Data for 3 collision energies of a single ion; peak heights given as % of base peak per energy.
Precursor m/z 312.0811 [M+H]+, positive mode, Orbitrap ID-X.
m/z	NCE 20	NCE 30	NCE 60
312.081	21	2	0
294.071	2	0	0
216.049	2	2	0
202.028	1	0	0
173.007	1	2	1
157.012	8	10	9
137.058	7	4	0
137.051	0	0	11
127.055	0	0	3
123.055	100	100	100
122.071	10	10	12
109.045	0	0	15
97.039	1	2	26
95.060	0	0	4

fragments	157.012 C7H6FOS+; 123.055 C6H7N2O+; 122.071 C6H8N3+; 109.045 C7H6F+; 97.039 C4H5N2O+
formula	C13H14FN3O3S
smiles	Cc1cc(S(=O)(=O)NCCn2ncccc2=O)ccc1F
